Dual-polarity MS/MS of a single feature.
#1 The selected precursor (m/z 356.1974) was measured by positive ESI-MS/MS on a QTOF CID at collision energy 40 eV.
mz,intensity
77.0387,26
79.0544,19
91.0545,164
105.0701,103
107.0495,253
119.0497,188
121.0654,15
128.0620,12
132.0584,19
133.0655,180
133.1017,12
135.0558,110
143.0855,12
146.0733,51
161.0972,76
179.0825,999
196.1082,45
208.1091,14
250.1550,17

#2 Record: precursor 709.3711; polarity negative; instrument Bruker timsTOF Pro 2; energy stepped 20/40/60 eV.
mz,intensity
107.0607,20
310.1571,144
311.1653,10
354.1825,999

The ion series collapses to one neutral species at 355.1901 from 356.1974 as [M+H]+; 355.1892 from 709.3711 as [2M-H]-.
formula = C20H25N3O3
fragments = from the [M+H]+ precursor, 179.0825 C9H11N2O2+, 133.0655 C9H9O+, 119.0497 C8H7O+, 107.0495 C7H7O+, 91.0545 C7H7+
smiles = N(Cc1ccccc1OCC1CC1)C(=O)c1n[nH]c2c1CC(C)OC2C
